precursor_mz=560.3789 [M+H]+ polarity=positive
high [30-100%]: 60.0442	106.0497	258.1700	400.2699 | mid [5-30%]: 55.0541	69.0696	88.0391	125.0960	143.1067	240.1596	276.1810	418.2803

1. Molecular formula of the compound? C29H53NO9
2. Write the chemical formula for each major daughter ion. 418.2803 C21H40NO7+, 400.2699 C21H38NO6+, 276.1810 C13H26NO5+, 258.1700 C13H24NO4+, 240.1596 C13H22NO3+, 106.0497 C3H8NO3+, 69.0696 C5H9+, 60.0442 C2H6NO+
3. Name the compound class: Amino acids, peptides, and analogues
4. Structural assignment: CC(C)CCCCC(CC(=O)NC(CO)C(=O)O)OC(=O)CC(CCC(C)C)OC(=O)CC(O)CCC(C)C
5. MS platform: Orbitrap ID-X
6. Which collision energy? merged NCE 15/20/60
